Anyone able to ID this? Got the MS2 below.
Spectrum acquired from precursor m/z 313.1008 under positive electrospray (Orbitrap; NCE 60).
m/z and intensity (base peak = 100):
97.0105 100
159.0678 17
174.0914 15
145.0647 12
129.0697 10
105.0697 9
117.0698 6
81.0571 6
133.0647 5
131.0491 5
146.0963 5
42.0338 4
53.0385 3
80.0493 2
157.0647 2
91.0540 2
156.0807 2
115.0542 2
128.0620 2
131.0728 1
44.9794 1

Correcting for [M+H-H2O]+, the parent compound comes out at 313.1008 + 17.0033 = 330.1041 Da.
Searched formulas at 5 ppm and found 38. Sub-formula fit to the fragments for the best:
C17H18N2O3S +0.8 ppm, 100%
C14H19FN2O4S -2.6 ppm, 100%
C11H19N6O2PS +4.0 ppm, 100%
Equal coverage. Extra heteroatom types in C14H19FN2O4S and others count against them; C17H18N2O3S stands (+0.8 ppm, RDBE 10).
Main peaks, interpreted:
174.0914 C11H12NO+, loss of C6H5NOS
159.0678 C10H9NO+, loss of C7H8NOS
145.0647 C10H9O+, loss of C7H8N2OS
129.0697 C10H9+, loss of C7H8N2O2S
97.0105 C5H5S+, loss of C12H12N2O2
Structural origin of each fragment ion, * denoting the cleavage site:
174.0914 *NCC(*)(C)c1cc2ccccc2o1
145.0647 *C(*)(C)c1cc2ccccc2o1
97.0105 *Cc1cccs1
Result: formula C17H18N2O3S, SMILES o1c(C(C)(O)CNC(=O)NCc2cccs2)cc2ccccc12
